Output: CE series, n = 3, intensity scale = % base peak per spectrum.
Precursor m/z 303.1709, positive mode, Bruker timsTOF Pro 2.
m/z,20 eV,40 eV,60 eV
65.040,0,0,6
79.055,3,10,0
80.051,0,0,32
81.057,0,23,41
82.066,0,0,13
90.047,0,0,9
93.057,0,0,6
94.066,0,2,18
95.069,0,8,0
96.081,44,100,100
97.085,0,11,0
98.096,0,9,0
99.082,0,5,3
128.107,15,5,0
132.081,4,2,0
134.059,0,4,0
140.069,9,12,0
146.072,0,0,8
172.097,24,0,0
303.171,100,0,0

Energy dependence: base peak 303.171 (C17H23N2O3+) at low CE -> 96.081 (C6H10N+) at high CE.
Adduct	[M+H-NH3]+
Fragments	172.097 C8H14NO3+; 140.069 C7H10NO2+; 128.107 C7H14NO+; 96.081 C6H10N+; 94.066 C6H8N+; 82.066 C5H8N+; 81.057 C5H7N+; 80.051 C5H6N+
Formula	C17H25N3O3
Smiles	COCC1(O)CCN(C(=O)NC2Cc3ccccc3C2N)CC1
